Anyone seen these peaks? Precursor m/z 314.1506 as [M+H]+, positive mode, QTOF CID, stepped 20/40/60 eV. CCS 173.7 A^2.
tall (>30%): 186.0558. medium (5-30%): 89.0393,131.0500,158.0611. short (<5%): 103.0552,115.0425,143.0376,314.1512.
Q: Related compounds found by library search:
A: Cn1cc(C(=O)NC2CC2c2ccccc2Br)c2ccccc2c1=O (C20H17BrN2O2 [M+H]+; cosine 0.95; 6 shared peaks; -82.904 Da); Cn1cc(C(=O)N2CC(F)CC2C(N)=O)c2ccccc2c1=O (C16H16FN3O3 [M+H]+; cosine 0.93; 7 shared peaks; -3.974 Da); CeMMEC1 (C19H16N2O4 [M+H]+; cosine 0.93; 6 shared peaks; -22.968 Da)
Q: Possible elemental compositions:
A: C12H22F3N3OS (-0.8 ppm), C17H19N3O3 (+2.2 ppm), C11H20N7O2P (+5.5 ppm), C10H16FN9O2 (+7.1 ppm), C12H17F2N7O (-9.4 ppm); 35 CHNOPSFCl formulas within 10 ppm
Q: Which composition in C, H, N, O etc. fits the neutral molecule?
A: C17H19N3O3
Q: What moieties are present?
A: amide, benzene ring, pyridine, pyrrolidine
Q: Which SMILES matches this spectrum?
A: n1(C)cc(C(=O)N2CC(C)C(C(N)=O)C2)c2ccccc2c1=O
Q: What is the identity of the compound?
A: (3S,4S)-4-methyl-1-(2-methyl-1-oxo-1,2-dihydroisoquinoline-4-carbonyl)pyrrolidine-3-carboxamide
